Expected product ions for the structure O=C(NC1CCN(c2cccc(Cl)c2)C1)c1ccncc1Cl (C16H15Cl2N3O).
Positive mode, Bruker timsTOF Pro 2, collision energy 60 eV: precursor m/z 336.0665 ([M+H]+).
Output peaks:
big peaks (>30%) | 111.0000,111.9962,138.0110,84.9840,139.9900
mid-size peaks (5-30%) | 117.0577,143.0733
Collision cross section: 178.3
